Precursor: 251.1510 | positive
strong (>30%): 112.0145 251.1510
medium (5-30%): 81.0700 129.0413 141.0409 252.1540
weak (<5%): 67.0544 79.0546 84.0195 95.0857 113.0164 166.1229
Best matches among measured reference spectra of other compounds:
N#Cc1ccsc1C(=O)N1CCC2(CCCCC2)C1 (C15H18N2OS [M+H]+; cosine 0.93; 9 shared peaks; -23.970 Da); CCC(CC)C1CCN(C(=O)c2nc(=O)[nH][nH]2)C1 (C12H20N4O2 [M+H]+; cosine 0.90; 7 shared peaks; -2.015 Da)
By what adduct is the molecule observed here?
[M+H]+
Best-fit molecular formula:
C12H18N4O2
Identify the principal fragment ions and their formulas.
166.1229 C10H16NO+; 141.0409 C4H5N4O2+; 129.0413 C3H5N4O2+; 112.0145 C3H2N3O2+; 84.0195 C2H2N3O+; 81.0700 C6H9+; 79.0546 C6H7+
Ring/double-bond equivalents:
6
Please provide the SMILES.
O=C(c1nc(=O)[nH][nH]1)N1CCC2(CCCCC2)C1
MS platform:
Bruker timsTOF Pro 2
Energy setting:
20/40/60 eV combined
CCS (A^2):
157.9
